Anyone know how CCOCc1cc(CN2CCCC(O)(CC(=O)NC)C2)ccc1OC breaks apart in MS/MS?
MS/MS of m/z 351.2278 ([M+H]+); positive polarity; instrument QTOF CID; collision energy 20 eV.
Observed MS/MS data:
135.081 / 15, 179.108 / 100, 305.187 / 17, 351.229 / 26
CCS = 188.8
